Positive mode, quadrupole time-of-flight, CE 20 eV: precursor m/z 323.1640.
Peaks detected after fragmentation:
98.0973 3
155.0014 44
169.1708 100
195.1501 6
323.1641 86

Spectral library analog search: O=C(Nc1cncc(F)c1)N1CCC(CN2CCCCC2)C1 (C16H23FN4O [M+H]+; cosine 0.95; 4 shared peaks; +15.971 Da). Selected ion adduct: [M+H]+. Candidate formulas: C16H23ClN4O (+2.1 ppm), C11H23ClF4N4 (+6.2 ppm), C19H19FN4 (-8.2 ppm); 37 CHNOPSFCl formulas within 10 ppm. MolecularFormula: C16H23ClN4O. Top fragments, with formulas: 195.1501 C11H19N2O+; 169.1708 C10H21N2+; 155.0014 C6H4ClN2O+; 98.0973 C6H12N+. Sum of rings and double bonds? 7. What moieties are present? tertiary amine, urea, pyridine, piperidine, pyrrolidine, aryl chloride. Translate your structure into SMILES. O=C(Nc1cncc(Cl)c1)N1CCC(CN2CCCCC2)C1.
